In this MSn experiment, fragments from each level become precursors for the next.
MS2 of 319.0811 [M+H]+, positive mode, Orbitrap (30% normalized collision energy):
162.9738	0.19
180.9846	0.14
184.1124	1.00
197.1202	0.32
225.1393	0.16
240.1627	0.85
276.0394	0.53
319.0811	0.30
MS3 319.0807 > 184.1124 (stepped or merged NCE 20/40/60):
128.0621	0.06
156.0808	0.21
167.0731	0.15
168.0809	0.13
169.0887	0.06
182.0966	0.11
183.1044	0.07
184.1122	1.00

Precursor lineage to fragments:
C16H20BrN2+ -(C3H6BrN)-> C13H14N+
formula: C16H19BrN2
name: Antidepressant agent 1
smiles: CCN1CCn2c3c(c4cc(Br)ccc42)CCCC31
